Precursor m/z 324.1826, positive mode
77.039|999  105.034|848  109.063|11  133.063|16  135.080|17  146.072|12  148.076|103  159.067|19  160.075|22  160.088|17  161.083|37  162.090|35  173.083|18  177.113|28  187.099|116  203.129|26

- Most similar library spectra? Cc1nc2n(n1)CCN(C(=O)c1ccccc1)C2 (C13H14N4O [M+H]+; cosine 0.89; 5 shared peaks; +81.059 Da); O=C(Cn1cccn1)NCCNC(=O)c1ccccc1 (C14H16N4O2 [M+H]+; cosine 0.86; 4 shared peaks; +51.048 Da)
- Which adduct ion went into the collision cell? [M+H]+
- Which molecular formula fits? C18H21N5O
- Which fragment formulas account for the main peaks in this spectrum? 187.099 C10H11N4+, 161.083 C8H9N4+, 148.076 C9H10NO+, 105.034 C7H5O+, 77.039 C6H5+
- Diagnostic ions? 105.034 = benzoyl, 77.039 = phenyl
- Putative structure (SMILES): CCc1nnc(NCCNC(=O)c2ccccc2)c(C#N)c1CC
- Which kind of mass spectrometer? Bruker timsTOF Pro 2
- CE: 60 eV
- Collision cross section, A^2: 184.4
